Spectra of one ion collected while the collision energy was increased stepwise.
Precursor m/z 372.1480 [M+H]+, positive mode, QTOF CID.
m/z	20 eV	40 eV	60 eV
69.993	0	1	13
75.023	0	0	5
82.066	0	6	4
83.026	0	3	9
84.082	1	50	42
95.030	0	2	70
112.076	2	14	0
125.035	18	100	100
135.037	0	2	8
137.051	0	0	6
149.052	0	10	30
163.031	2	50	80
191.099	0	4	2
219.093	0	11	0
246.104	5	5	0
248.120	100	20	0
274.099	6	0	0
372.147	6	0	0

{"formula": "C18H18FN5O3", "smiles": "Cc1cc(NC(=O)N2CCCC(c3nc(-c4cccc(F)c4)no3)C2)no1"}
